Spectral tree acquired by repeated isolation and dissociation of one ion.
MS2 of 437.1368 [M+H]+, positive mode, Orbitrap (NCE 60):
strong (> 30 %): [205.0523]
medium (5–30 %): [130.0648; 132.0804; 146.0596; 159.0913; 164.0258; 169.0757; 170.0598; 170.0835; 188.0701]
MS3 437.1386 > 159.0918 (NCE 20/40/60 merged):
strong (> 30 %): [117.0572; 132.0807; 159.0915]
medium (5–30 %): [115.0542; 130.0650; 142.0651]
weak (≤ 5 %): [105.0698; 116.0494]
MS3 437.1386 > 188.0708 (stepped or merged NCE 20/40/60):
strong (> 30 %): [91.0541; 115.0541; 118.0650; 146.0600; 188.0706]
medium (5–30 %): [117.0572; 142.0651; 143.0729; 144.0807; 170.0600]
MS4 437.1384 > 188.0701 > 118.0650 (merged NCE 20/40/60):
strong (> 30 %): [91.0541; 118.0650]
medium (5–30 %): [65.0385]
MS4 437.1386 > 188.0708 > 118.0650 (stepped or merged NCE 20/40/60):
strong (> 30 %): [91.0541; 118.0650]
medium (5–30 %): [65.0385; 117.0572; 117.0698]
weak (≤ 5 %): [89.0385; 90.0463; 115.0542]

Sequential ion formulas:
C23H22ClN4O3+ -(C13H11ClN2O3)-> C10H11N2+
C23H22ClN4O3+ -(C12H12ClN3O)-> C11H10NO2+ -(C3H2O2)-> C8H8N+
C23H22ClN4O3+ -(C12H12ClN3O)-> C11H10NO2+ -(C3H2O2)-> C8H8N+
{"formula": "C23H21ClN4O3", "smiles": "Cc1[nH]nc(-c2ccc(Cl)cc2)c1CC(=O)NC(Cc1c[nH]c2ccccc12)C(=O)O"}
